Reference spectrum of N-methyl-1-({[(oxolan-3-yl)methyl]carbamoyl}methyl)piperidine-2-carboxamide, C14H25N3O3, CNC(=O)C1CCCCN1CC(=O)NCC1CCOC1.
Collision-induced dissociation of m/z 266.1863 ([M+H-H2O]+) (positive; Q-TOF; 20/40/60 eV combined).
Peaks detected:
- Intense (30-100%): 98.097 [C6H12N+] 109.076 [C6H9N2+] 266.187 [C14H24N3O2+]
- Moderate (5-30%): 68.050 [C4H6N+] 130.123 [C7H16NO+] 137.071 [C7H9N2O+] 234.161 [C13H20N3O+]
CCS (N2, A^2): 166.2
